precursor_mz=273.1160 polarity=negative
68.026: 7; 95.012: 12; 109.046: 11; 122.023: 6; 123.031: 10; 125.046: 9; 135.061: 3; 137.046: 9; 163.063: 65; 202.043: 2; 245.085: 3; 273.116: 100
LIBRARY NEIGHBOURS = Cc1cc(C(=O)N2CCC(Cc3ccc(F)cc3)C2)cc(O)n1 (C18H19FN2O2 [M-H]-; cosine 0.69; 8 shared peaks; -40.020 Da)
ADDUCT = [M-H]-
FORMULA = C14H15FN4O
SMILES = O=C(c1nc[nH]n1)N1CCC(Cc2ccc(F)cc2)C1
INSTRUMENT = Bruker timsTOF Pro 2
COLLISION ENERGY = 40 eV
CCS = 165.5
